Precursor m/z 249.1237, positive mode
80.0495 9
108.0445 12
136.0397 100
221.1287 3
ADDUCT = [M+H-NH3]+
FORMULA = C13H19N3O3
FRAGMENTS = 136.0397 C7H6NO2+; 108.0445 C6H6NO+; 80.0495 C5H6N+
RDBE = 6
SMILES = CCCCN(CC(N)=O)C(=O)c1ccc(C)[nH]c1=O
INSTRUMENT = Bruker timsTOF Pro 2
COLLISION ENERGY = 20/40/60 eV combined
CCS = 155.4
